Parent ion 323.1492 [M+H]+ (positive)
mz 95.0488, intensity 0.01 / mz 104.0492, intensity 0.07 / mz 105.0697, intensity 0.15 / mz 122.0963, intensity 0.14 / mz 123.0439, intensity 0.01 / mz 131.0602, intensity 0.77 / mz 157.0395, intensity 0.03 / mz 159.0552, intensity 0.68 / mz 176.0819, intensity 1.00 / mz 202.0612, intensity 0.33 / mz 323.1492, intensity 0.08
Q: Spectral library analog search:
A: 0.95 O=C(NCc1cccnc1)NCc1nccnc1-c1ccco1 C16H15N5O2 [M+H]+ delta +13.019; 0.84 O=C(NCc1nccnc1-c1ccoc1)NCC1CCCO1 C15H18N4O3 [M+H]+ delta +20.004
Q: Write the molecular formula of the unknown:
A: C18H18N4O2
Q: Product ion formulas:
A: 202.0612 C10H8N3O2+, 176.0819 C9H10N3O+, 159.0552 C9H7N2O+, 131.0602 C8H7N2+, 122.0963 C8H12N+, 105.0697 C8H9+
Q: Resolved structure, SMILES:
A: O=C(NCCc1ccccc1)NCc1nccnc1-c1ccoc1
Q: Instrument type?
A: Orbitrap ID-X
Q: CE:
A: NCE 15/20/60 merged
